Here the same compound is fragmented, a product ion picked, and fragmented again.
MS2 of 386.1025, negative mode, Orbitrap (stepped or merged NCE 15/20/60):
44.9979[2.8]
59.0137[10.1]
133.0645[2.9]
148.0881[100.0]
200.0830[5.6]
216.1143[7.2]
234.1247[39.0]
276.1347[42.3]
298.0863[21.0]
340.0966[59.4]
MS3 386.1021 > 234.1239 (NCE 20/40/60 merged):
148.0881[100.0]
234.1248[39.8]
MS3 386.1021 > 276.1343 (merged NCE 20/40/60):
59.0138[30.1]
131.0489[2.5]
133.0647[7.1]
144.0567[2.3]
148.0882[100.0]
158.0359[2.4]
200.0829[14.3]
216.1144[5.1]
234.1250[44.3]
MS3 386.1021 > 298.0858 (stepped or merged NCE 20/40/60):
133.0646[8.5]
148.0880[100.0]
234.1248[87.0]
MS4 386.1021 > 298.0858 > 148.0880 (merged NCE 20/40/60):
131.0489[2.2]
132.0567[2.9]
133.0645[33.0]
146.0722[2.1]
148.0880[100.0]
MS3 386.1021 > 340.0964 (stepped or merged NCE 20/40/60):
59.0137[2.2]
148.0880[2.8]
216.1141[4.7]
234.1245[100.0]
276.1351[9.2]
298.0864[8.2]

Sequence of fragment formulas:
C15H20N3O7S- -(C3H4O5S)-> C12H16N3O2-
C15H20N3O7S- -(CH2O4S)-> C14H18N3O3-
C15H20N3O7S- -(C3H4O3)-> C12H16N3O4S- -(C4H6O4S)-> C8H10N3-
C15H20N3O7S- -(CH2O2)-> C14H18N3O5S-
ADDUCT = [M+HCOO]-
FORMULA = C14H19N3O5S
SMILES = CC(=O)OC(C)(C)C(=O)Nc1ccc2c(c1)N(C)S(=O)(=O)N2C
